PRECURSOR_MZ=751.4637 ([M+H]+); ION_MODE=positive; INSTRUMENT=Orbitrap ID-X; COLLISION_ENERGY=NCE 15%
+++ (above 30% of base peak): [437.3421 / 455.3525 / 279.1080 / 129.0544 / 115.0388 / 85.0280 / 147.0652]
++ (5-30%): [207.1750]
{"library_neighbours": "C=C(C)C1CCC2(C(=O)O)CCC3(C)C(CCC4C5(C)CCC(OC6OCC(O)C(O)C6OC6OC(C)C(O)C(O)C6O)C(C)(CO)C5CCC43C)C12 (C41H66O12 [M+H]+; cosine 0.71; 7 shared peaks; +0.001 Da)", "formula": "C41H66O12", "fragments": "455.3525 C30H47O3+, 437.3421 C30H45O2+, 279.1080 C11H19O8+, 207.1750 C14H23O+, 147.0652 C6H11O4+, 129.0544 C6H9O3+, 115.0388 C5H7O3+, 85.0280 C4H5O2+", "class": "Lipids and lipid-like molecules > Prenol lipids > Triterpenoids", "np_class": "Terpenoids / Triterpenoids", "groups": "carboxylic acid; alcohol; glycoside", "smiles": "CC1OC(OC2C(OC3CCC4(C)C(CCC5(C)C4CC=C4C6CC(C)(C)CCC6(C(=O)O)CCC45C)C3(C)CO)OCC(O)C2O)C(O)C(O)C1O", "name": "alpha-Hederin"}
